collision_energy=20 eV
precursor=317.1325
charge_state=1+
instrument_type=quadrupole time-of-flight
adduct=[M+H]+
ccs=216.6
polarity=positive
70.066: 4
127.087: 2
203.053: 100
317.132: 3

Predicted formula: C17H20N2O2S. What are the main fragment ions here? 203.053 C12H11OS+, 70.066 C4H8N+. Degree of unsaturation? 9. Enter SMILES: COc1ccc(-c2csc(CNC(=O)C3CCCN3)c2)cc1.
